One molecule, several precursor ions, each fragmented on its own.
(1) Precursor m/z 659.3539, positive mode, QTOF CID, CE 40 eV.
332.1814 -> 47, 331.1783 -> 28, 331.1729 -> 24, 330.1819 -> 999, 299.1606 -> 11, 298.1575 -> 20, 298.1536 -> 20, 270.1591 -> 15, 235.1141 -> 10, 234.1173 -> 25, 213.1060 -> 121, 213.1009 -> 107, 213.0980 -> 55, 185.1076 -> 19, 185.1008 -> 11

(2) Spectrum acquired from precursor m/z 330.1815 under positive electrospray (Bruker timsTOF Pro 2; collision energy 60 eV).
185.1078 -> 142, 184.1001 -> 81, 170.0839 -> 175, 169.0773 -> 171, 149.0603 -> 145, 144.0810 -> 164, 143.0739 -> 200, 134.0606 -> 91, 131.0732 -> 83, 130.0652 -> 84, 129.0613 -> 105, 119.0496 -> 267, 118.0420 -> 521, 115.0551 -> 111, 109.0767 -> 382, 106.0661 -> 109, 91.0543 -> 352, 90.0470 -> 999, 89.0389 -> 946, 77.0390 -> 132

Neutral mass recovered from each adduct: 329.1733 from 659.3539 as [2M+H]+; 329.1742 from 330.1815 as [M+H]+.
- Elemental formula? C18H23N3O3
- Fragmentation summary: from the [M+H]+ precursor, 119.0496 C8H7O+; 109.0767 C6H9N2+; 91.0543 C7H7+; 90.0470 C7H6+; 89.0389 C7H5+
- Predicted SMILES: COC(=O)C(C)(C)NC(=O)c1cccc(Cn2nc(C)cc2C)c1
